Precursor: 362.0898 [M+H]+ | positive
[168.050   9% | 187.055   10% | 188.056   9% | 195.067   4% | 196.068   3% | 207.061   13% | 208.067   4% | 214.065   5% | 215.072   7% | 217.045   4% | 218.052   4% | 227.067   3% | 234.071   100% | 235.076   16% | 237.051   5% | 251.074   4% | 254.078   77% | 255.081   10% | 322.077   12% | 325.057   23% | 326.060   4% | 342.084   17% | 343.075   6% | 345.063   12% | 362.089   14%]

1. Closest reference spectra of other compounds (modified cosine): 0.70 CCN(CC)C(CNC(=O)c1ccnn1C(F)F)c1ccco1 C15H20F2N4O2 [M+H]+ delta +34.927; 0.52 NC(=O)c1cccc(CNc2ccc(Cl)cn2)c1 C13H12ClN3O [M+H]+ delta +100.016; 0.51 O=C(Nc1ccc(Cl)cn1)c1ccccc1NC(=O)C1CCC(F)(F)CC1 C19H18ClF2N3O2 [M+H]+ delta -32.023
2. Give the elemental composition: C13H14F3N5O2S
3. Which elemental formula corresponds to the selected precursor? C13H15F3N5O2S+
4. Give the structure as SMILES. CN(C)S(=O)(=O)c1cnn(-c2ccc(C(=N)N)c(C(F)(F)F)c2)c1
5. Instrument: Bruker timsTOF Pro 2
6. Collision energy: 40 eV
7. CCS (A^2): 190.1
